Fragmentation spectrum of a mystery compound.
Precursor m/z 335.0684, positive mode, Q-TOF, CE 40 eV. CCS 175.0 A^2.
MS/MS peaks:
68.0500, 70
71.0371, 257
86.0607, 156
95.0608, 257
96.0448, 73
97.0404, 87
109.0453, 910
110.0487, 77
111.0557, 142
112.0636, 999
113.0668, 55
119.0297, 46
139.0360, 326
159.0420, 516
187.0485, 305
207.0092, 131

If [M+H]+ is correct, the neutral compound is 335.0684 - 1.0073 = 334.0611 Da.
Considering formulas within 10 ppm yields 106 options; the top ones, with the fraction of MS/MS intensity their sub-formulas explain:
C16H7FN6O2 -1.0 ppm, 99%
C11H7F5N6O +2.9 ppm, 99%
C13H16F2N2O2S2 -3.0 ppm, 99%
C15H11FN2O6 +3.0 ppm, 99%
C13H13F3N2O3S +3.7 ppm, 99%
Same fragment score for C13H13F3N2O3S and C16H7FN6O2; reported formula C13H13F3N2O3S (error +3.7 ppm, RDBE 7).
Product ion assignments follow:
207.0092 C8H6F3OS+, loss of C5H8N2O2
159.0420 C8H6F3+, loss of C5H8N2O3S
119.0297 C8H4F+, loss of C5H10F2N2O3S
112.0636 C5H8N2O+, loss of C8H6F3O2S
111.0557 C5H7N2O+, loss of C8H7F3O2S
96.0448 C5H6NO+, loss of C8H8F3NO2S
95.0608 C5H7N2+, loss of C8H7F3O3S
68.0500 C4H6N+, loss of C9H8F3NO3S
Substructures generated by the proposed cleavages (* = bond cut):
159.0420 *c1ccc(CC(F)(F)F)cc1
112.0636 *Nc1onc(C)c1C
111.0557 *Nc1onc(C)c1C
96.0448 *c1onc(C)c1C
Hence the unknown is Cc1c(C)noc1NS(=O)(=O)c1ccc(CC(F)(F)F)cc1, corresponding to C13H13F3N2O3S.
